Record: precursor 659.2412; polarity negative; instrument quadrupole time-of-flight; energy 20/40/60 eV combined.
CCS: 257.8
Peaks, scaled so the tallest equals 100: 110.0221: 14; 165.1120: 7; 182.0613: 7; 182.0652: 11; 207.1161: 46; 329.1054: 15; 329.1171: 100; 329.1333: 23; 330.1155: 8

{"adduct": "[2M-H]-", "neutral_mass": "330.1249", "precursor_ion": "C28H43N4O10S2-", "fragments": "329.1171 C14H21N2O5S-; 182.0652 C9H12NOS-", "formula": "C14H22N2O5S", "rdbe": "5", "groups": "carboxylic acid; amide; methoxy; thioether; piperidine", "smiles": "COCC1(C(=O)O)CCN(C(=O)C2CSCN2C(C)=O)CC1", "name": "1-(3-acetyl-1,3-thiazolidine-4-carbonyl)-4-(methoxymethyl)piperidine-4-carboxylic acid"}
